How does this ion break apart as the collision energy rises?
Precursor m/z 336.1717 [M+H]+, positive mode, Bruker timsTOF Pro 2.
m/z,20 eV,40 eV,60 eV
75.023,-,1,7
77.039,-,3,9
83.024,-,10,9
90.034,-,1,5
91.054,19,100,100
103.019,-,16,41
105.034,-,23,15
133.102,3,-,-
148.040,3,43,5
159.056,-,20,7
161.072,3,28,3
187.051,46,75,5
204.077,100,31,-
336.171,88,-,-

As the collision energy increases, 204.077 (C10H10N3O2+) gives way to 91.054 (C7H7+) as the dominant ion.
1. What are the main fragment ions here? 204.077 C10H10N3O2+; 187.051 C10H7N2O2+; 161.072 C9H9N2O+; 159.056 C9H7N2O+; 105.034 C7H5O+; 103.019 C7H3O+; 91.054 C7H7+; 83.024 C3H3N2O+
2. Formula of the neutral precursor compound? C20H21N3O2
3. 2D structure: n1c(C)noc1-c1ccc(C(=O)NC(C)CCc2ccccc2)cc1
